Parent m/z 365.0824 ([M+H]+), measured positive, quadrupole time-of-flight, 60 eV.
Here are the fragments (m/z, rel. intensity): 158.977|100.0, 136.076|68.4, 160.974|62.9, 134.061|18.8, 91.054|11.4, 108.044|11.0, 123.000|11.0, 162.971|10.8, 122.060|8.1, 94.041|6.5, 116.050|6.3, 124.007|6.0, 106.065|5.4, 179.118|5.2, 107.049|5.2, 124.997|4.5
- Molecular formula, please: C18H18Cl2N2O2
- Give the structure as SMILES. O=C(Cc1ccc(Cl)cc1Cl)N1CCN(c2ccc(O)cc2)CC1
- Annotated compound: 2-(2,4-dichlorophenyl)-1-[4-(4-hydroxyphenyl)piperazin-1-yl]ethan-1-one
